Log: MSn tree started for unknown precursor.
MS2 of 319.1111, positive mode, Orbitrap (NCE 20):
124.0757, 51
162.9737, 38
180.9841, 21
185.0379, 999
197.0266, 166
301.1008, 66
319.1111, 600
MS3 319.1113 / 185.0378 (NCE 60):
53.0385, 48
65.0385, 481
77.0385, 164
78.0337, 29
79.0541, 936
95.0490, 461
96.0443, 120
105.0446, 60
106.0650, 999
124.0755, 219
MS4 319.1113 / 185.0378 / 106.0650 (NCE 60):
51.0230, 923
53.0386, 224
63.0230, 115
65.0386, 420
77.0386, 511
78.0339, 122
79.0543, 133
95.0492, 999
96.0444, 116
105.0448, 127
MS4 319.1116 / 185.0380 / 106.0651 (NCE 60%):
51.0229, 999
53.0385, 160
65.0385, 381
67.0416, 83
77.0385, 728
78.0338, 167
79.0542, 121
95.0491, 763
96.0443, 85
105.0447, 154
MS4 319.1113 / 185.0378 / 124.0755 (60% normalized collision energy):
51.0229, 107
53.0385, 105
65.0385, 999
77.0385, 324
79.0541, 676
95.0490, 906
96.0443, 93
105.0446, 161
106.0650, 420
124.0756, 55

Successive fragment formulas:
C16H19N2O3S+, minus C9H10O gives C7H9N2O2S+, minus HNO2S gives C7H8N+
C16H19N2O3S+, minus C9H10O gives C7H9N2O2S+, minus HNO2S gives C7H8N+
{"adduct": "[M+H]+", "formula": "C16H18N2O3S", "smiles": "Cc1cccnc1CNS(=O)(=O)c1ccc2c(c1)CC(C)O2"}
